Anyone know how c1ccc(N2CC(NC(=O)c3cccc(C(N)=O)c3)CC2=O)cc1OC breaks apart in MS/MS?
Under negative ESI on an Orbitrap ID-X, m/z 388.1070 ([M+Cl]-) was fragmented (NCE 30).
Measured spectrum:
163.0505 = 100.0 C8H7N2O2-
352.1296 = 46.0 C19H18N3O4-
188.0709 = 9.6 C11H10NO2-
41.9981 = 6.8 CNO-
